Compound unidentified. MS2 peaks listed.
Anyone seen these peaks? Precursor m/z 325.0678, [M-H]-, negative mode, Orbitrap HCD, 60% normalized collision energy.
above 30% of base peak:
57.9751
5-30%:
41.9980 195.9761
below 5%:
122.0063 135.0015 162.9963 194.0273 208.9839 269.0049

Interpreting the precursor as [M-H]- gives M = 325.0678 + 1.0073, i.e. 326.0751 Da.
41 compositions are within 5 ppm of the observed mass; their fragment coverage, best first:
C14H18N2O3S2 -2.5 ppm, 100%
C8H19N6O2PS2 +0.7 ppm, 96%
C8H17F3N2O6S -2.7 ppm, 96%
Fragment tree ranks C14H18N2O3S2 first (-2.5 ppm, RDBE 7).
Fragment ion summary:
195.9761 C7H4N2OS2-, loss of C7H13O2
41.9980 CNO-, loss of C13H17NO2S2; cyanate
Give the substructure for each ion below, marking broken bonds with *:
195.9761 *Sc1nc2sc(*)c(C)c2c(=O)[nH]1
Matched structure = ethyl 2-(butylsulfanyl)-5-methyl-4-oxo-3,4-dihydrothieno[2,3-d]pyrimidine-6-carboxylate, C14H18N2O3S2, CCCCSc1nc2sc(C(=O)OCC)c(C)c2c(=O)[nH]1
